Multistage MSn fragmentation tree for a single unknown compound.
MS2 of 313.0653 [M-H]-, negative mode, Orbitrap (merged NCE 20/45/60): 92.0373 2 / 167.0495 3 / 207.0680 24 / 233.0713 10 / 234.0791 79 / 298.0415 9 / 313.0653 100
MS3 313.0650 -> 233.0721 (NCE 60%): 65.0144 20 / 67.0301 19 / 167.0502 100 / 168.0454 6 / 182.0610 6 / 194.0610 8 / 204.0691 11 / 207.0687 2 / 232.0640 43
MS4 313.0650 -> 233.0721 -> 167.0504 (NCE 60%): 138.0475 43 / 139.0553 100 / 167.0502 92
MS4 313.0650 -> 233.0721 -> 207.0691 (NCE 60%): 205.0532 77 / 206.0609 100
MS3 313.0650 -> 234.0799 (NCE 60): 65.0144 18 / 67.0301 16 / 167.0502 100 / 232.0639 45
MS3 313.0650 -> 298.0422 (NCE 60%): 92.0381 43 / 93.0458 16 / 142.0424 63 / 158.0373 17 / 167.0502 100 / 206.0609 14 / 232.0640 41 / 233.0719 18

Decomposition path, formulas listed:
C16H13N2O3S- -(CH3)-> C15H10N2O3S-
Top-ranked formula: C16H14N2O3S. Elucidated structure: COc1ccc(S(=O)(=O)Nc2ccncc2)c2ccccc12.
